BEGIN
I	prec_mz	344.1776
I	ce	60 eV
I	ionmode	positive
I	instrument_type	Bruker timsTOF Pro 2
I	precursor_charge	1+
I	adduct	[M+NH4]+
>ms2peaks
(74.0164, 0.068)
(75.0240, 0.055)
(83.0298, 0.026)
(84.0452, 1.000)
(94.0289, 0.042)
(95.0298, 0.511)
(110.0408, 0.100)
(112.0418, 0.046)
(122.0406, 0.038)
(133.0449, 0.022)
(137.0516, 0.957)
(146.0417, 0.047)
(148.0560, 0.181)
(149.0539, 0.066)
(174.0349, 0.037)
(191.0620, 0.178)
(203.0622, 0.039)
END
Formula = C16H20F2N2O3
Fragments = 148.0560 C9H7FN+, 94.0289 C5H4NO+, 84.0452 C4H6NO+
Smiles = O=C(CCc1cc(F)ccc1F)NCCC(=O)N1CCOCC1
